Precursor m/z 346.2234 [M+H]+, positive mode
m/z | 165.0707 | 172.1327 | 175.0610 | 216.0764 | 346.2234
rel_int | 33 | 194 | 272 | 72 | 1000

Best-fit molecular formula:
C18H27N5O2
What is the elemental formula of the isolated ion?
C18H28N5O2+
functional_groups:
imide, urea, piperidine, pyrimidine
SMILES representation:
O=C1NC(=O)C2(CCCN(c3cc(C(C)(C)C)nc(C(C)C)n3)C2)N1
MS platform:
Orbitrap ID-X
Collision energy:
NCE 20%
